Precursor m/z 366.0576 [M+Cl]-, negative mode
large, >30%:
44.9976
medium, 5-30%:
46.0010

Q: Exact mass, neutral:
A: 331.0878
Q: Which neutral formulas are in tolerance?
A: C15H11F2N5O2 (+0.4 ppm), C17H17NO4S (+1.1 ppm), C12H20F3NO2S2 (-1.7 ppm), C14H18FNO5S (-2.3 ppm), C14H15F2NO6 (+4.4 ppm); 31 CHNOPSFCl formulas within 5 ppm
Q: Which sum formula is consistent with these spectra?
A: C17H17NO4S
Q: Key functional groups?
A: amide; alcohol; furan; thiophene
Q: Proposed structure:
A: Cc1cc(C(=O)NCC(O)(c2ccsc2)c2ccco2)c(C)o1
Q: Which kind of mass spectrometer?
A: Orbitrap ID-X
Q: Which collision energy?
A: 20% (normalized)
